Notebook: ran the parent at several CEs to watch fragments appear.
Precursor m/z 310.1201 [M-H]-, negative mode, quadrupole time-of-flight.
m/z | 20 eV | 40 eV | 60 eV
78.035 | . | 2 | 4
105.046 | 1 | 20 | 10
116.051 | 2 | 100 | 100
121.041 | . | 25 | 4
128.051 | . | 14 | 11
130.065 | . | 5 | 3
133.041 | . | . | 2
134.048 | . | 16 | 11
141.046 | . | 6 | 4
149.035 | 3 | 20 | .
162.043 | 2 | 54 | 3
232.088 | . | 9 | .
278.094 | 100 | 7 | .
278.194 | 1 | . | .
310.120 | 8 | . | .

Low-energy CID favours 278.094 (C16H12N3O2-), whereas high-energy CID favours 116.051 (C8H6N-).
1. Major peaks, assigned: 278.094 C16H12N3O2-; 162.043 C8H6N2O2-; 149.035 C7H5N2O2-; 134.048 C7H6N2O-; 128.051 C9H6N-; 121.041 C6H5N2O-; 116.051 C8H6N-; 105.046 C6H5N2-
2. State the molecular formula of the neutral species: C17H17N3O3
3. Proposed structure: COC(=O)c1[nH]c(C)cc1NC(=O)Cc1c[nH]c2ccccc12
